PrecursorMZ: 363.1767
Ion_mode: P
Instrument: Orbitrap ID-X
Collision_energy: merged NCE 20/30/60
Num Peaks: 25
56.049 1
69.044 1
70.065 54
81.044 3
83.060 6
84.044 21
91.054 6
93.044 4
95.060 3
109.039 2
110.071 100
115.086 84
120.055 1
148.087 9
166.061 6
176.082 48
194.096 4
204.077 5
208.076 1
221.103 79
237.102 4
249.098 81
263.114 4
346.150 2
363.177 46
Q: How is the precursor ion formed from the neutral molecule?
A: [M+H]+
Q: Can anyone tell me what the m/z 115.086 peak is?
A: C5H11N2O+
Q: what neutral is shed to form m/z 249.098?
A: C5H10N2O
Q: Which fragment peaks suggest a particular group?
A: 110.071 = histidine immonium, 70.065 = pyrrolinium (proline/pyrrolidine immonium)
Q: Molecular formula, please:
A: C16H22N6O4
Q: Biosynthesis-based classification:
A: Amino acids and Peptides / Small peptides
Q: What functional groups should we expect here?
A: amide; lactam; pyrrolidine; imidazole
Q: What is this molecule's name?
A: protirelin
Q: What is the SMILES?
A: NC(=O)C1CCCN1C(=O)C(Cc1cnc[nH]1)NC(=O)C1CCC(=O)N1
Q: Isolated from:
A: Homo sapiens
